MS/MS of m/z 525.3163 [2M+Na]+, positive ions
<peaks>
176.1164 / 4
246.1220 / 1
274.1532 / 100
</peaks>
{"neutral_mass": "251.1634", "formula": "C13H21N3O2", "smiles": "CC(C)CCn1ccc(NC(=O)C2(O)CCC2)n1", "instrument": "Bruker timsTOF Pro 2", "collision_energy": "20/40/60 eV combined", "ccs": "227.6"}
